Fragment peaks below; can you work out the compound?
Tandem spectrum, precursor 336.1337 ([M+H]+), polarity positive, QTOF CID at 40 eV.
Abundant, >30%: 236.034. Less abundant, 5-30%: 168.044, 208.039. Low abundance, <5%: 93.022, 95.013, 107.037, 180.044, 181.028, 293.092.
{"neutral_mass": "335.1257", "precursor_ion": "C14H18F4N3O2+", "formula": "C14H17F4N3O2", "smiles": "CN1CCN(C(=O)c2ccc(OCC(F)(F)C(F)F)nc2)CC1", "name": "1-methyl-4-[6-(2,2,3,3-tetrafluoropropoxy)pyridine-3-carbonyl]piperazine"}
